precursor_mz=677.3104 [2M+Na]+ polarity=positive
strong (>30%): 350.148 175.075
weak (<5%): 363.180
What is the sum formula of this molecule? C18H21N3O3. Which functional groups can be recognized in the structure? amide; benzene ring; pyrrolidine. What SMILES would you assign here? Cc1nc(C2CCCN2C(=O)c2cccc3c2OC(C)C3C)no1. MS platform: Bruker timsTOF Pro 2. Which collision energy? 60 eV. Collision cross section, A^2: 250.1.
